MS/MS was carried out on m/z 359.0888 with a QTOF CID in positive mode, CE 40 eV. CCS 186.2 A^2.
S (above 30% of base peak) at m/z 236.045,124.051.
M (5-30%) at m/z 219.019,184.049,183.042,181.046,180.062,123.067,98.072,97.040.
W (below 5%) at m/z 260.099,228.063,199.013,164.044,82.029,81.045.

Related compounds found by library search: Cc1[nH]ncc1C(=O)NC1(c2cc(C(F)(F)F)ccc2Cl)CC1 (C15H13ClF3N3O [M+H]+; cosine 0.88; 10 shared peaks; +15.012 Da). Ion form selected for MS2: [M+H]+. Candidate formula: C15H14ClF3N4O. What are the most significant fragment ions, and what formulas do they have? 236.045 C10H10ClF3N+, 180.062 C10H8F2N+, 124.051 C5H6N3O+. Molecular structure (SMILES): c1cc(C(F)(F)F)cc(C2(NC(=O)c3cnn(C)c3N)CC2)c1Cl.
